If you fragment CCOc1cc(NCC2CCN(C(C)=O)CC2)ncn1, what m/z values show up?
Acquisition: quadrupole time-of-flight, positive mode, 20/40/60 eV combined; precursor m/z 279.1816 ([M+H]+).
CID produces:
strong (>30%): 98.097 [C6H12N+] 279.182 [C14H23N4O2+]
medium (5-30%): 140.108 [C8H14NO+] 251.151 [C12H19N4O2+]
weak (<5%): 112.051 [C4H6N3O+] 209.140 [C10H17N4O+]
Collision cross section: 163.5
